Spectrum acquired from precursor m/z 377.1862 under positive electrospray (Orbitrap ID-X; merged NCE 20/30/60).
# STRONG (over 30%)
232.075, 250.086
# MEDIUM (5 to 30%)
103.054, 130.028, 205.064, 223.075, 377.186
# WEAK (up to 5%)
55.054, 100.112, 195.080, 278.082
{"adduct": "[M+H]+", "formula": "C23H24N2O3", "smiles": "O=C(NC1CCCCC1)C(Cc1ccccc1)N1C(=O)c2ccccc2C1=O"}
